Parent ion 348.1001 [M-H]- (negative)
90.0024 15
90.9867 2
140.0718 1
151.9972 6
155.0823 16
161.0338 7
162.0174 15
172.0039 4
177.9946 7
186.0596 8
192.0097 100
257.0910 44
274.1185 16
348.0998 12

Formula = C14H18F3N3O2S
Name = 3,3-dimethyl-2-(2-{[5-(trifluoromethyl)pyridin-2-yl]sulfanyl}acetamido)butanamide
Smiles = CC(C)(C)C(NC(=O)CSc1ccc(C(F)(F)F)cn1)C(N)=O
Instrument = Bruker timsTOF Pro 2
Collision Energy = 20 eV
Ccs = 176.2
